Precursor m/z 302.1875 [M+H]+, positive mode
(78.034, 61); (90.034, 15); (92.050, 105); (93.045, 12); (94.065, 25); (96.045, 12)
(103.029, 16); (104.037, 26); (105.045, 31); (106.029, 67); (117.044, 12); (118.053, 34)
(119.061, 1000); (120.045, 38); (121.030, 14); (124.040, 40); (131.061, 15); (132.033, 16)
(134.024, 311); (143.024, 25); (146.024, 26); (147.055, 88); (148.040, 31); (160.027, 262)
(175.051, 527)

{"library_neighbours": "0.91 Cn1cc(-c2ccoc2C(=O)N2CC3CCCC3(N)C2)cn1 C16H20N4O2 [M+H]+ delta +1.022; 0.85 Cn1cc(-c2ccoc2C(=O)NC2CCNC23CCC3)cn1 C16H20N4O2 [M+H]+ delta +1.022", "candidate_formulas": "C8H25FN7O2P (+3.6 ppm), C17H23N3O2 (+4.0 ppm), C12H23F4N3O (+8.3 ppm); 17 CHNOPSFCl formulas within 10 ppm", "formula": "C17H23N3O2", "fragments": "175.051 C9H7N2O2+; 134.024 C7H4NO2+; 119.061 C7H7N2+", "groups": "amide; furan; pyrazole", "smiles": "Cn1cc(-c2ccoc2C(=O)NC2CCCCC2(C)C)cn1", "instrument": "Bruker timsTOF Pro 2", "collision_energy": "60 eV"}
